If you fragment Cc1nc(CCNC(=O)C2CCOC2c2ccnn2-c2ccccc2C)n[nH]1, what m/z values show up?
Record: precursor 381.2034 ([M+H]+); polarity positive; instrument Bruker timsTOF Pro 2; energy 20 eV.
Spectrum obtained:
mz: 110.0725,127.0986,153.0779,223.1198,229.1340,255.1136,295.1654,381.2044
abundance: 3,7,42,10,100,6,2,81
assignment: C5H8N3+,C5H11N4+,C6H9N4O+,C10H15N4O2+,C14H17N2O+,C15H15N2O2+,C16H19N6+,C20H25N6O2+
